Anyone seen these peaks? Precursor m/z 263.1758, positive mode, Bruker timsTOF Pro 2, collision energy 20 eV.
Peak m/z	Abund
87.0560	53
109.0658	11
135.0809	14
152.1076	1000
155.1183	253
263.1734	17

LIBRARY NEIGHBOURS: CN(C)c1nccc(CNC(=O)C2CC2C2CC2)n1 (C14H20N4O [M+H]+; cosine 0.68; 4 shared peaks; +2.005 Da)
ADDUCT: [M+H]+
FORMULA: C15H22N2O2
SMILES: Cc1cccc(OCCNC(=O)NC2CCCC2)c1
